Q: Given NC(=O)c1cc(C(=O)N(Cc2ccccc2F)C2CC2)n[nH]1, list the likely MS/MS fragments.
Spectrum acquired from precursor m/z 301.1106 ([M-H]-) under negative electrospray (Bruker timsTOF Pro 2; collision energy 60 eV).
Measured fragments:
183.057  1000 / 65.015  593 C3HN2- / 116.051  267 C8H6N- / 141.045  251 / 110.036  251 C4H4N3O- / 107.060  180 / 155.059  157 C5H7N4O2- / 95.028  139
118.031  135 / 208.052  130 C12H6N3O- / 118.041  115 C6H4N3- / 154.067  97 C11H8N- / 80.051  90 / 182.042  84 / 118.044  53 / 226.066  51
146.042  44 C9H5FN- / 102.034  37 C7H4N- / 169.063  34 / 182.047  32
CCS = 172.0
